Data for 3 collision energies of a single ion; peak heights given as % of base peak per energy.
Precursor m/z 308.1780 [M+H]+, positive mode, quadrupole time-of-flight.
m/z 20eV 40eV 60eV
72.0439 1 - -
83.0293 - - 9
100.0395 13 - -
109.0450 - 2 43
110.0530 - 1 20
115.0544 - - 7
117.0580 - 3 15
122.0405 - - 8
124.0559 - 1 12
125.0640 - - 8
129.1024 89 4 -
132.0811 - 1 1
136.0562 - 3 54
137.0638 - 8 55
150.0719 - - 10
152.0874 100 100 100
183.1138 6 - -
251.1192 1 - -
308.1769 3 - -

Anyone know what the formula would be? C16H22FN3O2
Assigned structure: Cc1cc(NC(C)C(=O)N(C)CC(=O)NC2CC2)ccc1F
